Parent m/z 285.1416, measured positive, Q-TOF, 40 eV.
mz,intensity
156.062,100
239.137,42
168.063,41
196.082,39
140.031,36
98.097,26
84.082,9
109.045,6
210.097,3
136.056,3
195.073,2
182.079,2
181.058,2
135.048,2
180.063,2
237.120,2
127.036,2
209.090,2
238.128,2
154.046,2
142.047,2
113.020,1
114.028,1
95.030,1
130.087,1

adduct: [M+H]+
formula: C14H18F2N2O2
smiles: CCC(C(=O)O)N1CCN(c2cc(F)ccc2F)CC1
